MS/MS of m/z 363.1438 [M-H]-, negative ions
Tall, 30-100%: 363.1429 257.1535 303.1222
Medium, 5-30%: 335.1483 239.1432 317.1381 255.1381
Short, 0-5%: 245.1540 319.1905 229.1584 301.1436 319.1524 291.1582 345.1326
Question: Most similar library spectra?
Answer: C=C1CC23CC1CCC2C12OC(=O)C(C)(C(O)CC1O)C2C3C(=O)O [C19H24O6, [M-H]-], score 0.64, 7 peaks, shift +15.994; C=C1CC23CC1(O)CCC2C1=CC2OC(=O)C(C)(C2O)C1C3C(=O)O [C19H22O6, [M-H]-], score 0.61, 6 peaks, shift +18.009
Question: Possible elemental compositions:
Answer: C14H25ClN4O5 (-0.7 ppm), C8H17F5N10O (+1.0 ppm), C19H24O7 (-3.1 ppm); 43 CHNOPSFCl formulas within 5 ppm
Question: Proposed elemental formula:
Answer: C19H24O7
Question: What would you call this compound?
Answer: Gibberellin A79
Question: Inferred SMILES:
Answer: C=C1CC23CC1CCC2C12OC(=O)C(C)(C(O)C(O)C1O)C2C3C(=O)O
Question: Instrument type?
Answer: Orbitrap ID-X
Question: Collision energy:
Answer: NCE 20
